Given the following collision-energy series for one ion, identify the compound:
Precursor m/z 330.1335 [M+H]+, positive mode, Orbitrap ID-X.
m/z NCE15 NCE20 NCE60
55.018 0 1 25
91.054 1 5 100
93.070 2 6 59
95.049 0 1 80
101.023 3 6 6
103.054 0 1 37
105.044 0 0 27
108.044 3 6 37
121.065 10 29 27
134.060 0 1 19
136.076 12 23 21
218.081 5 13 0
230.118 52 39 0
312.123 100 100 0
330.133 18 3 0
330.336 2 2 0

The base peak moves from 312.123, C18H18NO4+, at the lowest energy to 91.054, C7H7+, at the highest.
Question: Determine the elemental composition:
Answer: C18H19NO5
Question: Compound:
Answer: 4-oxo-4-[4-(2-phenoxyethoxy)anilino]butanoic acid
Question: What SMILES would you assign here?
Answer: O=C(O)CCC(=O)Nc1ccc(OCCOc2ccccc2)cc1
